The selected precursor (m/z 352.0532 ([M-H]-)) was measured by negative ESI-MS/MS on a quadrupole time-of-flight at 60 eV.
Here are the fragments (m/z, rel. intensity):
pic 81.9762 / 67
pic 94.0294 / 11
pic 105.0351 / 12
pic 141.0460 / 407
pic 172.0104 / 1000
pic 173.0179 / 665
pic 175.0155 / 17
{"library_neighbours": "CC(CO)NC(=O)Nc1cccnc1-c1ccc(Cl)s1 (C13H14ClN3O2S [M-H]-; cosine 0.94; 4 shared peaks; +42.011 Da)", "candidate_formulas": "C15H16ClN3O3S (+1.1 ppm), C12H17ClFN3O4S (-2.1 ppm), C20H13ClFNO2 (-4.0 ppm), C9H17ClN7O2PS (+4.0 ppm), C11H14F2N3O6P (+4.7 ppm); 126 CHNOPSFCl formulas within 10 ppm", "formula": "C15H16ClN3O3S", "fragments": "173.0179 C9H5N2S-; 172.0104 C9H4N2S-", "smiles": "O=C(Nc1cccnc1-c1ccc(Cl)s1)NC1(CO)CCOC1"}
